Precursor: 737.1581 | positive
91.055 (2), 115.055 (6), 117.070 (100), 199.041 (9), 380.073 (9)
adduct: [2M+Na]+
formula: C19H16FNO3S
precursor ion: C38H32F2N2NaO6S2+
groups: sulfone, benzene ring, aryl fluoride
smiles: O=S(=O)(CC=Cc1ccccc1)Cc1coc(-c2ccc(F)cc2)n1
name: 2-(4-fluorophenyl)-4-[(3-phenylprop-2-ene-1-sulfonyl)methyl]-1,3-oxazole
instrument: Bruker timsTOF Pro 2
collision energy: 60 eV
ccs: 261.4
